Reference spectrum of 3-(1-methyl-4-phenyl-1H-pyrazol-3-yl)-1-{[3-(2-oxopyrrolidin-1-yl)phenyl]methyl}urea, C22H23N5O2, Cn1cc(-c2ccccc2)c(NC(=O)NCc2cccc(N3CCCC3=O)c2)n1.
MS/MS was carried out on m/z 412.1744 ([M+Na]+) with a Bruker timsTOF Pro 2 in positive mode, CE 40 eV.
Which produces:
#peak_mz|Relative|Ion
196.085|999|C10H11N3Na+
202.068|31|
213.101|575|
239.079|539|C12H12N2NaO2+
239.118|41|
412.176|605|C22H23N5NaO2+
Ion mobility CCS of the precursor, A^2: 201.2
